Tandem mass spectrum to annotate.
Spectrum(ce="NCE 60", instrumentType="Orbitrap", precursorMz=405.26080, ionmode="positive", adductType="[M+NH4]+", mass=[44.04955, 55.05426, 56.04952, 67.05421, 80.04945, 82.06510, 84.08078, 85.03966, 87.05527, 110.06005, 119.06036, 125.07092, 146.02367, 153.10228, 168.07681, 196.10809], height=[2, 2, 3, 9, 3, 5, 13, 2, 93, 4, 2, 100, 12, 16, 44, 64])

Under [M+NH4]+, neutral M equals 405.26080 - 18.0338 = 387.2270 Da.
Entry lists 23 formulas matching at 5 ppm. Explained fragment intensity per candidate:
C20H29N5O3 -0.2 ppm, 100%
C15H30ClN9O +2.0 ppm, 99%
C14H30N9O2P +2.5 ppm, 97%
C17H30FN5O4 -3.1 ppm, 96%
Consensus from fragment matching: C20H29N5O3 (-0.2 ppm error, RDBE 9).
Key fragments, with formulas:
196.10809 C9H14N3O2+, loss of C11H19N3O
168.07681 C7H10N3O2+, loss of C13H23N3O
153.10228 C8H13N2O+, loss of C12H20N4O2
146.02367 C8H4NO2+, loss of C12H29N5O
125.07092 C6H9N2O+, loss of C14H24N4O2
87.05527 C3H7N2O+, loss of C17H26N4O2
84.08078 C5H10N+, loss of C15H23N5O3; tetrahydropyridinium (piperidine type)
82.06510 C5H8N+, loss of C15H25N5O3
67.05421 C5H7+, loss of C15H26N6O3
Parts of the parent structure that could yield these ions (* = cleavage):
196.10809 *C(=O)N1CCC(N2CCNC2=O)CC1
153.10228 *CCC(CC*)N1CCNC1=O
146.02367 *C(=O)Nc1cccc(C(*)=O)c1
87.05527 *N1CCNC1=O
Taken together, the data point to CC(C)(C)NC(=O)c1cccc(NC(=O)N2CCC(N3CCNC3=O)CC2)c1 (C20H29N5O3).
